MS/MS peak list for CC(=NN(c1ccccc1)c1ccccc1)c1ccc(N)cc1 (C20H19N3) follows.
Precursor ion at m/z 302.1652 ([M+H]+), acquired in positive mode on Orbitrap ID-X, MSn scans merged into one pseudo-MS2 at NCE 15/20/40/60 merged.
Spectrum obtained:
BEGIN PEAKS
63.023 : 4
89.038 : 4
113.038 : 5
139.054 : 14
140.049 : 7
166.065 : 14
167.073 : 68
168.081 : 100
209.107 : 32
302.165 : 9
END PEAKS
